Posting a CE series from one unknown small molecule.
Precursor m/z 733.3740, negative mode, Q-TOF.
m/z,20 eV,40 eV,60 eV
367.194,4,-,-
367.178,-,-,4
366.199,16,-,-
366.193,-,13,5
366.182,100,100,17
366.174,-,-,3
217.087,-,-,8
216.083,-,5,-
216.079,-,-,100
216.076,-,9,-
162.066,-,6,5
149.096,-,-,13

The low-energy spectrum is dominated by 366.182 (C21H24N3O3-), the high-energy spectrum by 216.079 (C11H10N3O2-).
Which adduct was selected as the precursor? [2M-H]-
Interpreted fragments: 366.182 C21H24N3O3-; 216.079 C11H10N3O2-; 149.096 C10H13O-
MolecularFormula: C21H25N3O3
Identify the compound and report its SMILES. Cc1ccc(C(C)C)c(OC(C)C(=O)N2CC(=O)Nc3c(C)ccnc32)c1
Which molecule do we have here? 8-methyl-4-{2-[5-methyl-2-(propan-2-yl)phenoxy]propanoyl}-1H,2H,3H,4H-pyrido[2,3-b]pyrazin-2-one
